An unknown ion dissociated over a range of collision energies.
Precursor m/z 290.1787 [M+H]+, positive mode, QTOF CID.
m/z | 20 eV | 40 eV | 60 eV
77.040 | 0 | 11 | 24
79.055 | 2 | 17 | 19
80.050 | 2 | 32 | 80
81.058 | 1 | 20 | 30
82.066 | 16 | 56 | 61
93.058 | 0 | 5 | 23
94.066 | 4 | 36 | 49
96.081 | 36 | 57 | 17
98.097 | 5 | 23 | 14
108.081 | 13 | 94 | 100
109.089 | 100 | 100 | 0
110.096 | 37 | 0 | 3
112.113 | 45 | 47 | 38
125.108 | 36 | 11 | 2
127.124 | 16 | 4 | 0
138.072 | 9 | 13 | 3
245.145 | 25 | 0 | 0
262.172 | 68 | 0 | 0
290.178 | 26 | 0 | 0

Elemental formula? C15H20FN5
Structure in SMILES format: Cc1cc(-c2nnn(CCC3CCNCC3)n2)ccc1F
